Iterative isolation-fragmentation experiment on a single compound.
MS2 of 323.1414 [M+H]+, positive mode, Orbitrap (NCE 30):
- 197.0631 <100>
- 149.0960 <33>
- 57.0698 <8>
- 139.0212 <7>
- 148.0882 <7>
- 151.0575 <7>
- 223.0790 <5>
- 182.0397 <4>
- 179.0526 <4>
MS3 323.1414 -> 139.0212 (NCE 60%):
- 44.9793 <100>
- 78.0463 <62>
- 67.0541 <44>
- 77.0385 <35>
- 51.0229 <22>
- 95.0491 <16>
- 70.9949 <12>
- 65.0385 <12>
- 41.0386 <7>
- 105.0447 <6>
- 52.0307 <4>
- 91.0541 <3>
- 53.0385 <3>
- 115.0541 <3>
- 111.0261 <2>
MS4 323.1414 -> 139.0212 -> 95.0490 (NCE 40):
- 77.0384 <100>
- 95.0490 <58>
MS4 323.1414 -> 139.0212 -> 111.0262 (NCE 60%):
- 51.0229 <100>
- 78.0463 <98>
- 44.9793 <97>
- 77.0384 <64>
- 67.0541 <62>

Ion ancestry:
C16H23N2O3S+ -(C9H16N2O2)-> C7H7OS+ -(CS)-> C6H7O+
C16H23N2O3S+ -(C9H16N2O2)-> C7H7OS+ -(CO)-> C6H7S+
Predicted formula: C16H22N2O3S
Please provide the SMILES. CCOc1ccc(C(C)(C)C)cc1S(=O)(=O)n1ccc(C)n1
